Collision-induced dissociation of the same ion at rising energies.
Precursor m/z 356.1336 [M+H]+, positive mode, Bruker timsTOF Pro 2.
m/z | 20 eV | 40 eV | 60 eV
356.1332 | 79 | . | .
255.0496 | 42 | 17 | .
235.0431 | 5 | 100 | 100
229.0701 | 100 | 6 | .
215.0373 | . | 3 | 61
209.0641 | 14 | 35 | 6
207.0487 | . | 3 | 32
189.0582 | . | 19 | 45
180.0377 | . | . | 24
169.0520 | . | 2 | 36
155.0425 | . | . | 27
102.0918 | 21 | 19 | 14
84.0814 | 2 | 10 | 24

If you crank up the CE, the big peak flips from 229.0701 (C9H8F3N4+) to 235.0431 (C10H5F2N4O+).
Q: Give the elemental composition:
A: C15H16F3N5O2
Q: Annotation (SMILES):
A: O=C(Nc1ccn(-c2ncccc2C(F)(F)F)n1)N1CCCC1CO
Q: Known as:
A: (2S)-2-(hydroxymethyl)-N-{1-[3-(trifluoromethyl)pyridin-2-yl]-1H-pyrazol-3-yl}pyrrolidine-1-carboxamide
